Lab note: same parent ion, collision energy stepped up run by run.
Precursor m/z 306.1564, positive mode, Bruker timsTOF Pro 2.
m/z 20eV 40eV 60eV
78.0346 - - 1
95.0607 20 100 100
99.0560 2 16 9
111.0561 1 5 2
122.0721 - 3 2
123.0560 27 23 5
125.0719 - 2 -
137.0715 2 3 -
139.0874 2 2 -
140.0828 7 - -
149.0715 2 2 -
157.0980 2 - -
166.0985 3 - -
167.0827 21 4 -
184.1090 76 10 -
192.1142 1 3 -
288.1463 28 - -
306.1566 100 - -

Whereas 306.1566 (C14H20N5O3+) is the most intense fragment under gentle conditions, 95.0607 (C5H7N2+) prevails under harsh ones.
Which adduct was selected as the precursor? [M+H]+
Key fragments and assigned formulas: 288.1463 C14H18N5O2+, 184.1090 C8H14N3O2+, 167.0827 C8H11N2O2+, 123.0560 C6H7N2O+, 99.0560 C4H7N2O+, 95.0607 C5H7N2+
Neutral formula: C14H19N5O3
Report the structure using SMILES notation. Cc1cc(CC(=O)NC2COCC2Oc2cnn(C)c2)n[nH]1
What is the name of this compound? 2-(5-methyl-1H-pyrazol-3-yl)-N-[(3S,4S)-4-[(1-methyl-1H-pyrazol-4-yl)oxy]oxolan-3-yl]acetamide
